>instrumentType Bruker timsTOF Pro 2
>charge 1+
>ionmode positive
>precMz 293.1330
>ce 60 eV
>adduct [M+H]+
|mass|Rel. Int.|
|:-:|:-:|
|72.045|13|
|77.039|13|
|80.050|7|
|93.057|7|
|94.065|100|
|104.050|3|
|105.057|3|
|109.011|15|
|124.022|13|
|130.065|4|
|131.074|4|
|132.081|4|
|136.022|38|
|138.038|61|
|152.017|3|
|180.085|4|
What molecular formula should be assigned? C15H20N2O2S. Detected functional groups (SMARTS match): amide, thioether, benzene ring. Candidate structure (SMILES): CC(=O)NCCC(=O)N1CCC(C)Sc2ccccc21.
